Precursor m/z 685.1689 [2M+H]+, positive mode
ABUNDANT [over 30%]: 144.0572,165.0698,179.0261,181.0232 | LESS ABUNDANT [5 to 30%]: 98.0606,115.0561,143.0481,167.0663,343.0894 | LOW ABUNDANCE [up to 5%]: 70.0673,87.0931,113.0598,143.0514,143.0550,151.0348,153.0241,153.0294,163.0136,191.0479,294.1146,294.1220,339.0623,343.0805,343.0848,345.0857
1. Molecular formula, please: C15H19ClN2O3S
2. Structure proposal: CS(=O)(=O)NC1CCN(C(=O)C2CC2c2ccc(Cl)cc2)C1
3. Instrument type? Bruker timsTOF Pro 2
4. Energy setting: 60 eV
5. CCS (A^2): 253.8
